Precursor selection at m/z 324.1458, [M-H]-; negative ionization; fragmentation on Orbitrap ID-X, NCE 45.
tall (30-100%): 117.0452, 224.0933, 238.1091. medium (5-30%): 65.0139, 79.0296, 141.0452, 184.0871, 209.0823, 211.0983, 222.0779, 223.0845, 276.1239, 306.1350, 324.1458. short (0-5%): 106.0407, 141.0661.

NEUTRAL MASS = 325.1539
CANDIDATE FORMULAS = C16H23NO6 (+1.7 ppm), C17H19N5O2 (-2.5 ppm), C14H28FNO2S2 (-4.5 ppm); 15 CHNOPSFCl formulas within 5 ppm
FORMULA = C17H19N5O2
RDBE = 11
GROUPS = alcohol; benzene ring; pyrazole; pyrimidine
SMILES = n1cc2c(NCC3(O)CCOC3)nc(C)nc2n1-c1ccccc1
